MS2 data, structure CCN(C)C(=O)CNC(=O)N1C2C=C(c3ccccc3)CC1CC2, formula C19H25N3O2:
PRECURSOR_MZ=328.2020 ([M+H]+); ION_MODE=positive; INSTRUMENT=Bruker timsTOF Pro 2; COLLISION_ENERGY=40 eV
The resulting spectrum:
[86.061, Intensität 32 <C4H8NO+> / 91.055, Intensität 1000 <C7H7+> / 115.051, Intensität 88 <C4H7N2O2+> / 117.103, Intensität 43 <C5H13N2O+> / 129.070, Intensität 132 <C10H9+> / 141.070, Intensität 104 <C11H9+> / 143.082, Intensität 225 <C6H11N2O2+> / 154.078, Intensität 32 <C12H10+> / 167.086, Intensität 27 <C13H11+> / 169.102, Intensität 375 <C13H13+> / 186.128, Intensität 42 <C13H16N+> / 212.108, Intensität 69 <C14H14NO+>]
